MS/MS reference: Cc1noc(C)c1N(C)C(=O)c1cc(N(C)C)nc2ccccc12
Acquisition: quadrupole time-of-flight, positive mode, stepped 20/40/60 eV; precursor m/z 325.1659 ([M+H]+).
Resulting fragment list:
Mid | 130.0654 [C9H8N+]	144.0813	154.0547	157.0772 [C10H9N2+]	171.0928 [C11H11N2+]	172.1017	183.0755	183.0788	256.1410
High | 198.1037 [C12H12N3+]	215.1155	325.1632 [C18H21N4O2+]
